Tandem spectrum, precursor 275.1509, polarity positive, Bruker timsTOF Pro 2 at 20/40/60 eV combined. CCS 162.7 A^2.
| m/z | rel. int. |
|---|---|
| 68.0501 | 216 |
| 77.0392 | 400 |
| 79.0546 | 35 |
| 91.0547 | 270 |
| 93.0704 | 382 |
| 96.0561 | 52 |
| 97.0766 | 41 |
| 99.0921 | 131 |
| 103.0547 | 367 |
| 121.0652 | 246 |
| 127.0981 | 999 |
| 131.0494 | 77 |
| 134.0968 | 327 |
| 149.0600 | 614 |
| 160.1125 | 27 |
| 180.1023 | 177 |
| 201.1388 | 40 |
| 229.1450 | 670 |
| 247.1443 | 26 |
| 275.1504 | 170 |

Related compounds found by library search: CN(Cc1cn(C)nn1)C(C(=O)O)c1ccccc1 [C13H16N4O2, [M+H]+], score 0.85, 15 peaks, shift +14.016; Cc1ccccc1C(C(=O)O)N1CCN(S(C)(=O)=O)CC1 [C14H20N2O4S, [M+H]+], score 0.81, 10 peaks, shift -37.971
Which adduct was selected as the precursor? [M+H]+
Anyone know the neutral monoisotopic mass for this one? 274.1430
Formulas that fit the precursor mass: C14H18N4O2 (+2.4 ppm), C13H23ClN2O2 (-4.3 ppm), C11H22N4O2S (-9.9 ppm); 13 CHNOPSFCl formulas within 10 ppm
Formula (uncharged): C14H18N4O2
Elemental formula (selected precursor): C14H19N4O2+
Which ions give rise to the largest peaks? 229.1450 C13H17N4+; 149.0600 C9H9O2+; 134.0968 C9H12N+; 127.0981 C5H11N4+; 103.0547 C8H7+; 93.0704 C7H9+; 91.0547 C7H7+; 77.0392 C6H5+
Precursor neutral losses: CH2O2 (formic acid (or H2O + CO)) to 229.1450
SMILES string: Cc1ccccc1C(C(=O)O)N(C)Cc1cn(C)nn1
